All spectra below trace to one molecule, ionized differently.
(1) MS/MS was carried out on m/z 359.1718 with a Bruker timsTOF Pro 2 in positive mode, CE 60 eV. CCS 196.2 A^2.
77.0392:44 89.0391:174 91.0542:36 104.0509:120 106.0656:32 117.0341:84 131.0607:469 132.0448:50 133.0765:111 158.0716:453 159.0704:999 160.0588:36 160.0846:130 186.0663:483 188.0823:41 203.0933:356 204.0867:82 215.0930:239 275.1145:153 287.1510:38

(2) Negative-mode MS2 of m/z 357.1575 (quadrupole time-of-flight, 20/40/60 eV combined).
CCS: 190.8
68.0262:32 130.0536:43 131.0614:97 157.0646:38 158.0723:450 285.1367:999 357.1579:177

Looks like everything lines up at 358.1645 from 359.1718 as [M+H]+; 358.1648 from 357.1575 as [M-H]- neutral.
1. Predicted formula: C18H22N4O4
2. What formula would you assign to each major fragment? from the [M+H]+ precursor, 215.0930 C11H11N4O+, 203.0933 C10H11N4O+, 186.0663 C10H8N3O+, 159.0704 C10H9NO+, 158.0716 C9H8N3+
3. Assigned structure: Cc1cc(-n2cncn2)ccc1C(=O)N(CCC(=O)O)C1CCOCC1
